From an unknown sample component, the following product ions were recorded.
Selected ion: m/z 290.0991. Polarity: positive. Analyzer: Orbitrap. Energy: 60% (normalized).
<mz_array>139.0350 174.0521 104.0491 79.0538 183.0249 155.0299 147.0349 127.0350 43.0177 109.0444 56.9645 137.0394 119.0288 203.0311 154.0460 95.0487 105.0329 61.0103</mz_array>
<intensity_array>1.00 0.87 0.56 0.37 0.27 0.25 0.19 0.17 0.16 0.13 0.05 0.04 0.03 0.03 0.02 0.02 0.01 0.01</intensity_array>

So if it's [M+H]+, the molecule itself is 290.0991 - 1.0073 = 289.0918 Da.
A 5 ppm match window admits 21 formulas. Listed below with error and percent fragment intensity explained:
C11H19N3O2S2 -0.2 ppm, 85%
C7H15F3N5O2P +1.0 ppm, 78%
C13H14F3NO3 -2.6 ppm, 94%
C6H11F4N7O2 +2.7 ppm, 92%
No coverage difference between C13H14F3NO3 and C6H11F4N7O2 was observed; formula = C13H14F3NO3 (-2.6 ppm, RDBE 6).
Assign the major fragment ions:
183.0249 C9H5F2O2+, loss of C4H10FNO
174.0521 C8H7F3N+, loss of C5H8O3
139.0350 C8H5F2+, loss of C5H10FNO3
79.0538 C6H7+, loss of C7H8F3NO3
43.0177 C2H3O+, loss of C11H12F3NO2
Candidate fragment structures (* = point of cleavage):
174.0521 *NC(*)(c1ccccc1)C(F)(F)F
79.0538 *c1ccccc1
The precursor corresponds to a C13H14F3NO3 species with structure CCOC(=O)C(NC(C)=O)(c1ccccc1)C(F)(F)F.
